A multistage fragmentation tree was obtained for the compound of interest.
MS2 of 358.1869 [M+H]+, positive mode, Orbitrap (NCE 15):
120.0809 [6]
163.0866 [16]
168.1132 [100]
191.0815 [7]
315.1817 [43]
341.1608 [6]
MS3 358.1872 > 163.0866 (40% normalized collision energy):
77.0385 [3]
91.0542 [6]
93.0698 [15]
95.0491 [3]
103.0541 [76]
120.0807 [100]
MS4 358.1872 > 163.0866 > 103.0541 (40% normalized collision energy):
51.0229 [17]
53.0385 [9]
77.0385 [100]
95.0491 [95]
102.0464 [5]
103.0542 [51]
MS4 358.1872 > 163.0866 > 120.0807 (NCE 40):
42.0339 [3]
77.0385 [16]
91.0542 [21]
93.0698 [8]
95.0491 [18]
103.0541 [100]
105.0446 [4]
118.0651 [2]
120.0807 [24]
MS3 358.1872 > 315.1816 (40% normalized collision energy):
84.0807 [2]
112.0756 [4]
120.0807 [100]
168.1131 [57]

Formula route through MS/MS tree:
C18H24N5O3+ -(C9H13N3O2)-> C9H11N2O+ -(CH4N2O)-> C8H7+
C18H24N5O3+ -(C9H13N3O2)-> C9H11N2O+ -(CHNO)-> C8H10N+
C18H24N5O3+ -(CHNO)-> C17H23N4O2+
1. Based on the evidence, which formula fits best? C18H23N5O3
2. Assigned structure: Cc1noc(C2CCN(C(=O)C(Cc3ccccc3)NC(N)=O)CC2)n1
